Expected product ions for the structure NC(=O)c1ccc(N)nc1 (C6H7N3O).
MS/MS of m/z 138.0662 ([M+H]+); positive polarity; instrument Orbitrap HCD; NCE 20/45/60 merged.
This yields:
m/z | Height | ion
:--- | :--- | :---
44.0130 | 17 | CH2NO+
78.0337 | 20 | C5H4N+
86.0034 | 7 | 
95.0602 | 10 | C5H7N2+
96.0442 | 19 | 
111.0552 | 34 | 
138.0662 | 100 | C6H8N3O+
